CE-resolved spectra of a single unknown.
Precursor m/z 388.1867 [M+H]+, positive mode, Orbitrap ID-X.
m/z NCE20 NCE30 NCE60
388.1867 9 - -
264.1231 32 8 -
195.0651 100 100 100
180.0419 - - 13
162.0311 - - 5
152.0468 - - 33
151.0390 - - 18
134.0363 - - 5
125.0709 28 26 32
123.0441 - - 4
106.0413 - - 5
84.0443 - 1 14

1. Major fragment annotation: 264.1231 C14H18NO4+, 195.0651 C10H11O4+, 180.0419 C9H8O4+, 152.0468 C8H8O3+, 151.0390 C8H7O3+, 125.0709 C6H9N2O+, 84.0443 C4H6NO+
2. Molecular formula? C20H25N3O5
3. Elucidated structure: COc1ccc(C(=O)N2CCC(Oc3cc(C)nc(C)n3)C2)c(OC)c1OC
